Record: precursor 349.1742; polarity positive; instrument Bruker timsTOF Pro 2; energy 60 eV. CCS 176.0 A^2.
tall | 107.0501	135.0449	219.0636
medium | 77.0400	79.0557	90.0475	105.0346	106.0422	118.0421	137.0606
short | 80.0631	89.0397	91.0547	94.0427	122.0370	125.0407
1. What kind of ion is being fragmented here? [M+H]+
2. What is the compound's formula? C16H23F3N2O3
3. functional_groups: methoxy; secondary amine; tertiary amine; benzene ring; morpholine; trifluoromethyl
4. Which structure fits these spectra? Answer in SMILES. O1CCN(C)CC1CNCc1ccc(OCC(F)(F)F)c(OC)c1
